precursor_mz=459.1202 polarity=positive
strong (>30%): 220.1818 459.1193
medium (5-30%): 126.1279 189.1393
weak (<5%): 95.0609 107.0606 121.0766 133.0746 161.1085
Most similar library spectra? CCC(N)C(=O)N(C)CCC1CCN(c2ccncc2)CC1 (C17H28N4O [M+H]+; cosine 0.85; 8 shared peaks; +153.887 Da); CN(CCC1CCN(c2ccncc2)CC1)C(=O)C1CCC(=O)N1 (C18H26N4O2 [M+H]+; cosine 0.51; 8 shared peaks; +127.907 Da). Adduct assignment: [M+H]+. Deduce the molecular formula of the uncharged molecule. C22H24BrFN4O. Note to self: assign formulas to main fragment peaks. 126.1279 C8H16N+; 107.0606 C6H7N2+; 95.0609 C5H7N2+. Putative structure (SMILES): CN(CCC1CCN(c2ccncc2)CC1)C(=O)c1cc2c(F)cc(Br)cc2[nH]1. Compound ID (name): 6-bromo-4-fluoro-N-methyl-N-{2-[1-(pyridin-4-yl)piperidin-4-yl]ethyl}-1H-indole-2-carboxamide. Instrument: Bruker timsTOF Pro 2. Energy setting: stepped 20/40/60 eV. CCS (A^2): 191.6.
